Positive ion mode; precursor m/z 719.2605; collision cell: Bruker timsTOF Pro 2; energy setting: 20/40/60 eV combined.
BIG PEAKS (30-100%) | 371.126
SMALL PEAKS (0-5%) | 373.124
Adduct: [2M+Na]+
Neutral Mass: 348.1353
Formula: C17H21ClN4O2
Rdbe: 9
